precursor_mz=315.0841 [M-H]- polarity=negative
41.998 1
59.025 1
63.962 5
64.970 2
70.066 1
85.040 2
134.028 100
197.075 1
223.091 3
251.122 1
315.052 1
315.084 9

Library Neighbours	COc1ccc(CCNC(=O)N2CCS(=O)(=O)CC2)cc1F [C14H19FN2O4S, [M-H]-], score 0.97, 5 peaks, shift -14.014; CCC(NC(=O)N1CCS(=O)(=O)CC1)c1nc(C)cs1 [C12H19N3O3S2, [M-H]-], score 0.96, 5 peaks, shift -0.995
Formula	C13H20N2O3S2
Fragments	223.091 C11H15N2OS-; 134.028 C4H8NO2S-; 63.962 O2S-
Name	N-[1-(5-methylthiophen-2-yl)propan-2-yl]-1,1-dioxo-1lambda6-thiomorpholine-4-carboxamide
Smiles	Cc1ccc(CC(C)NC(=O)N2CCS(=O)(=O)CC2)s1
Instrument	Orbitrap ID-X
Collision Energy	15% (normalized)
